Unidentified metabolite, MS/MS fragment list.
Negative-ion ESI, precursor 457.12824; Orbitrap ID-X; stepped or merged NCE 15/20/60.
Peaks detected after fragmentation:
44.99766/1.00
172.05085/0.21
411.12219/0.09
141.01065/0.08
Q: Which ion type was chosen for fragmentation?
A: [M+HCOO]-
Q: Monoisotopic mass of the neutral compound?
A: 412.1302
Q: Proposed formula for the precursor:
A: C22H22ClN4O5-
Q: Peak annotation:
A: 411.12219 C21H20ClN4O3-, 172.05085 C9H6N3O-, 141.01065 C7H6ClO-
Q: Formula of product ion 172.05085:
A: C9H6N3O-
Q: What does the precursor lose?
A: CH2O2 (formic acid from the adduct) to 411.12219
Q: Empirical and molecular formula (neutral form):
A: C21H21ClN4O3
Q: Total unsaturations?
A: 13
Q: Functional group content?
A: amide; benzene ring; pyridine; aryl chloride
Q: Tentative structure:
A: Cc1cc(OCC(=O)NCCCn2nc(-c3ccncc3)ccc2=O)ccc1Cl
